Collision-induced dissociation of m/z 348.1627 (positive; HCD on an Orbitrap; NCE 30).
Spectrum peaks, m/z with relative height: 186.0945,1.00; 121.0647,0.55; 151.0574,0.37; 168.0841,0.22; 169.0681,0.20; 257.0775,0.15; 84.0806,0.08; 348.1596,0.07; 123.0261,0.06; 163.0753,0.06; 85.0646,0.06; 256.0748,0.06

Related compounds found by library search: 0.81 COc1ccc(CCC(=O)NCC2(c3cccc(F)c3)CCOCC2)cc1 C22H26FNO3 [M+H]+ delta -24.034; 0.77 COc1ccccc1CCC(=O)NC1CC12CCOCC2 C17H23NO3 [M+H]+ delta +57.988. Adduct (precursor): [M+H]+. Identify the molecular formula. C19H25NO3S. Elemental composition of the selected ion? C19H26NO3S+. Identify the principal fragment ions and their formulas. 186.0945 C9H16NOS+; 169.0681 C9H13OS+; 168.0841 C9H14NS+; 151.0574 C9H11S+; 121.0647 C8H9O+. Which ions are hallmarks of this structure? 121.0647 = methoxybenzyl. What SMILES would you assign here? COc1ccc(CCC(=O)NCCC(CCO)c2cccs2)cc1.
